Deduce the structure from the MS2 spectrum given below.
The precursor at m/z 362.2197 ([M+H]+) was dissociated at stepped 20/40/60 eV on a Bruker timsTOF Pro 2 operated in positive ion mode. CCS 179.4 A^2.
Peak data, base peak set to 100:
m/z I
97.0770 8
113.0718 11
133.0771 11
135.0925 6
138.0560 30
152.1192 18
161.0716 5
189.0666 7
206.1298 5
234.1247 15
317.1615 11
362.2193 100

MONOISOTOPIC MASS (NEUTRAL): 361.2114
Which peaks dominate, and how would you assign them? 317.1615 C16H21N4O3+, 234.1247 C12H16N3O2+, 152.1192 C8H14N3+, 138.0560 C7H8NO2+, 113.0718 C5H9N2O+
Elemental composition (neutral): C18H27N5O3
Which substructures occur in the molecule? amide, lactam, piperazine, imidazole
Q: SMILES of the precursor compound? CCN1C(=O)CC(C(=O)N2CCN(C(C)=O)CC2)C1c1nccn1CC
